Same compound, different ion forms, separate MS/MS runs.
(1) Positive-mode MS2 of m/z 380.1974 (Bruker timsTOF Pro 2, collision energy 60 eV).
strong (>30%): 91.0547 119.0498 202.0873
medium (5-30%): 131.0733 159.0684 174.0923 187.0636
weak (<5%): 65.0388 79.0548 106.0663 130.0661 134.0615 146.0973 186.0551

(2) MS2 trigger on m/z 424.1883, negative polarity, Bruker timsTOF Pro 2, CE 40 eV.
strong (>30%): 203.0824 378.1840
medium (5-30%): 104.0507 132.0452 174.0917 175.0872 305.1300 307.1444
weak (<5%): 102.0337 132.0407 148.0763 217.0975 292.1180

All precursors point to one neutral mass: 379.1901 from 380.1974 as [M+H]+, 379.1901 from 424.1883 as [M+HCOO]-.
Elemental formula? C22H25N3O3. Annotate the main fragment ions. from the [M+HCOO]- precursor, 378.1840 C22H24N3O3-, 305.1300 C19H17N2O2-, 203.0824 C11H11N2O2-, 175.0872 C10H11N2O-, 174.0917 C11H12NO-. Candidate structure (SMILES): CCNC(=O)c1cccc(CNC(=O)c2ccc3c(c2)C(C)(C)C(=O)N3C)c1. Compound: N-{[3-(ethylcarbamoyl)phenyl]methyl}-1,3,3-trimethyl-2-oxo-2,3-dihydro-1H-indole-5-carboxamide.
